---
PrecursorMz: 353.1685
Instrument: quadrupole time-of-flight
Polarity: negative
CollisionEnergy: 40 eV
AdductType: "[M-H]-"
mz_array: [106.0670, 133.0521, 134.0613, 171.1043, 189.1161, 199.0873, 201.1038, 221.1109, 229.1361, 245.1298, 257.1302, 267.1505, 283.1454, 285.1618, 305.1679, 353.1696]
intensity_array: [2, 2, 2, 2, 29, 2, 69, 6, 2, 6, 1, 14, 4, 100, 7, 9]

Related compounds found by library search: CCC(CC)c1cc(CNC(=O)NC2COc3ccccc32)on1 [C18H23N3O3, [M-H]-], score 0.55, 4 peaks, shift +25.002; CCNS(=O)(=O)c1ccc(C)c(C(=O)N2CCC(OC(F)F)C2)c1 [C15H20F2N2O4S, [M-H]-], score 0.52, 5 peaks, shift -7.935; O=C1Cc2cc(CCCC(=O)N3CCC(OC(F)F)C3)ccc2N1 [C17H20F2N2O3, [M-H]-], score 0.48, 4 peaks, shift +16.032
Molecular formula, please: C18H24F2N2O3
Write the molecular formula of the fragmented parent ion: C18H23F2N2O3-
What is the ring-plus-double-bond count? 7
Annotated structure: O=C(CC(C)C)Nc1ccc(C(=O)N2CCC(OC(F)F)C2)cc1C
